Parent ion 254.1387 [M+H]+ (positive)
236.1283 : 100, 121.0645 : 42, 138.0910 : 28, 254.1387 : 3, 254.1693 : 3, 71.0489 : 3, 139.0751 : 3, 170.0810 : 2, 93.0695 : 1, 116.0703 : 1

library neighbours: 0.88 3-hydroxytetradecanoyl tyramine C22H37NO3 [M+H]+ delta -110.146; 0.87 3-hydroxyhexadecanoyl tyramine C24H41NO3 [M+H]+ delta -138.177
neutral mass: 253.1314
candidate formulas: C13H19NO4 (+0.1 ppm), C11H21F2NOS (+0.9 ppm), C7H20N5O3P (+4.1 ppm); 5 CHNOPSFCl formulas within 5 ppm
formula: C13H19NO4
fragments: 236.1283 C13H18NO3+; 138.0910 C8H12NO+; 121.0645 C8H9O+
smiles: O=C(NC1C2CCC(C2)C1C(=O)O)C1CCCO1
instrument: Orbitrap ID-X
collision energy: 20% (normalized)
